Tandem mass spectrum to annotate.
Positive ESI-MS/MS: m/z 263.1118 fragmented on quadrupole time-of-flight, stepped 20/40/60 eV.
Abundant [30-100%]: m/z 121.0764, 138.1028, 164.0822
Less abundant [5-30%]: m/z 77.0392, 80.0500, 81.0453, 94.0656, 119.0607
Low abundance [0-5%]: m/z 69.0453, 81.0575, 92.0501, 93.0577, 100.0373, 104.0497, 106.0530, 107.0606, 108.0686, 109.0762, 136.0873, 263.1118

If [M+H]+ is correct, the neutral compound is 263.1118 - 1.0073 = 262.1045 Da.
16 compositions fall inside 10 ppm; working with C10H13F3N4O (+1.4 ppm; RDBE 5).
Can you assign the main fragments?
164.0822 C8H10N3O+, loss of C2H4F3N
138.1028 C7H12N3+, loss of C3H2F3NO
121.0764 C7H9N2+, loss of C3H5F3N2O
119.0607 C7H7N2+, loss of C3H7F3N2O
94.0656 C6H8N+, loss of C4H6F3N3O
81.0453 C4H5N2+, loss of C6H9F3N2O
80.0500 C5H6N+, loss of C5H8F3N3O
The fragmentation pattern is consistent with O=C(NCC(F)(F)F)N1CCCC1c1ccn[nH]1, formula C10H13F3N4O.
